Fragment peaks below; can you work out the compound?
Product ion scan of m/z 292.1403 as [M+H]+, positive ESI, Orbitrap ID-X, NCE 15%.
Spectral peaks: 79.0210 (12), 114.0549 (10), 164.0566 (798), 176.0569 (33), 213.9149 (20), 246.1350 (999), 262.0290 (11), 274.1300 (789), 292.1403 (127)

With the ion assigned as [M+H]+, the free molecule has mass 292.1403 - 1.0073 = 291.1330.
A 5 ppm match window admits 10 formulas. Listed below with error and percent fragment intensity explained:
C13H17N5O3 -0.4 ppm, 98%
C13H25NO2S2 +1.2 ppm, 99%
C9H21F3N3O2P +2.3 ppm, 98%
C8H18ClN9O +2.5 ppm, 30%
C10H18FN5O4 -4.3 ppm, 67%
Candidate C13H17N5O3 preferred (-0.4 ppm, RDBE 8); candidates such as C13H25NO2S2 achieve the same coverage only with more heteroatom kinds.
My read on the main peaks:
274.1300 C13H16N5O2+, loss of water (H2O)
246.1350 C12H16N5O+, loss of formic acid (or H2O + CO) (CH2O2)
176.0569 C7H6N5O+, loss of C6H12O2
164.0566 C6H6N5O+, loss of C7H12O2
Pieces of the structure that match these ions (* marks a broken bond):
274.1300 *C(=O)C(CC)(CC)CNC(=O)c1nc2ncccn2n1
246.1350 *C(CC)(CC)CNC(=O)c1nc2ncccn2n1
176.0569 *CNC(=O)c1nc2ncccn2n1
164.0566 *NC(=O)c1nc2ncccn2n1
Everything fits CCC(CC)(CNC(=O)c1nc2ncccn2n1)C(=O)O, a C13H17N5O3 molecule.
